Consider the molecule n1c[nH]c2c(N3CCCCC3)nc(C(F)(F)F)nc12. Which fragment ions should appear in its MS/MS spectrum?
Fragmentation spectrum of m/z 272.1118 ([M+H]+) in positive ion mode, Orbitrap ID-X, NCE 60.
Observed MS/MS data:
strong (>30%): 84.081 [C5H10N+] 119.035 [C5H3N4+]
medium (5-30%): 41.039 [C3H5+] 56.049 [C3H6N+] 66.015 69.070 [C5H9+] 169.032 [C6H3F2N4+] 205.089 214.054 252.106 [C11H12F2N5+] 272.112 [C11H13F3N5+]
weak (<5%): 216.050 [C7H5F3N5+]
